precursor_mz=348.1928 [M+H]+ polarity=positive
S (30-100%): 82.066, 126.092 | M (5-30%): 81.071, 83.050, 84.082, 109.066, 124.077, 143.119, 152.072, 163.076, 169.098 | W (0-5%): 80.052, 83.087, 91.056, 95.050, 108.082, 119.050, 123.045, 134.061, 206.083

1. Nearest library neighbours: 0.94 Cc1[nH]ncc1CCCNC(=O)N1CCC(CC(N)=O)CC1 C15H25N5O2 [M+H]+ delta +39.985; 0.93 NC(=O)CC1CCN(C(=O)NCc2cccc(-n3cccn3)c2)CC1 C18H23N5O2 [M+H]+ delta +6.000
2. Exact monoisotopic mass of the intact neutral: 347.1845
3. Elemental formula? C18H25N3O4
4. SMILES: NC(=O)CC1CCN(C(=O)NCCc2ccc3c(c2)OCCO3)CC1
5. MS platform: Bruker timsTOF Pro 2
6. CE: 40 eV
7. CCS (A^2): 178.9
